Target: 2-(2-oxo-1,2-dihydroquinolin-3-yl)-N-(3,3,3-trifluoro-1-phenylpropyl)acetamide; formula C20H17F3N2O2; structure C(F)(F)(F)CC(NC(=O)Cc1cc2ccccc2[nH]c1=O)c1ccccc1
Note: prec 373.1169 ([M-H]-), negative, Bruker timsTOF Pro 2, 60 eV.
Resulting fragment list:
# Product m/z	intensity	annotation
129.058	3	C9H7N-
130.067	23	C9H8N-
156.045	6	C10H6NO-
157.053	15	C10H7NO-
158.061	100	C10H8NO-
183.056	3	C11H7N2O-
184.041	14	C11H6NO2-
Collision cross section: 183.3
